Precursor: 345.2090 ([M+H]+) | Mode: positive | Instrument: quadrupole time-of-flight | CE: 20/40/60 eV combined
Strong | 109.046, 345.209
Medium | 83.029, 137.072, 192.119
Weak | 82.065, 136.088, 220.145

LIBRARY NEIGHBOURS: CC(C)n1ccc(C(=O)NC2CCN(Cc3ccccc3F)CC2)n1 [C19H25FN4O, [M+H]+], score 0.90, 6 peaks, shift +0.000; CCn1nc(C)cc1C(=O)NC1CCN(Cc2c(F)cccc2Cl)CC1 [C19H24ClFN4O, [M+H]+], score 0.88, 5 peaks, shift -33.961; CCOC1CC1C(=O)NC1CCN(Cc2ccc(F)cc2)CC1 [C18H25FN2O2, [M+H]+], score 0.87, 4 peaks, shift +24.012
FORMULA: C19H25FN4O
FRAGMENTS: 192.119 C12H15FN+, 137.072 C7H9N2O+, 109.046 C7H6F+
DIAGNOSTIC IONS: 109.046 = fluorobenzyl
SMILES: CC(C)c1cc(C(=O)NC2CCN(Cc3ccc(F)cc3)CC2)n[nH]1
